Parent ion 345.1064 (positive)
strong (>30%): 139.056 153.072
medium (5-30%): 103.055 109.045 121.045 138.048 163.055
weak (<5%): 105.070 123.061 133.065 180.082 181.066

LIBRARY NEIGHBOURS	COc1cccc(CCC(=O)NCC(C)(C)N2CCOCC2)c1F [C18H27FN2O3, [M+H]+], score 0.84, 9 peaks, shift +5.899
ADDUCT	[M+H]+
CANDIDATE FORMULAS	C15H15F3N2O4 (+2.1 ppm), C14H26Cl2O3S (+3.3 ppm), C13H12F4N6O (-5.1 ppm), C18H14F2N2O3 (+5.4 ppm); 95 CHNOPSFCl formulas within 10 ppm
FORMULA	C15H15F3N2O4
PRECURSOR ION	C15H16F3N2O4+
SMILES	COc1cccc(CCC(=O)Nc2c(OC(F)F)noc2C)c1F
NAME	N-[3-(difluoromethoxy)-5-methyl-1,2-oxazol-4-yl]-3-(2-fluoro-3-methoxyphenyl)propanamide
INSTRUMENT	Bruker timsTOF Pro 2
COLLISION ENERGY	40 eV
CCS	169.6
